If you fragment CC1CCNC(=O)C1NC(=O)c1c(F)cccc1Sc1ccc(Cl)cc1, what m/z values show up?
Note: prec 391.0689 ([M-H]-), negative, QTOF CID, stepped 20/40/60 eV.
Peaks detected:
(153.067, 100) = C7H9N2O2-
(236.997, 9)
(236.991, 7)
(201.016, 5)
(237.993, 4)
(142.971, 3)
(142.973, 2) = C6H4ClS-
Collision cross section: 190.0
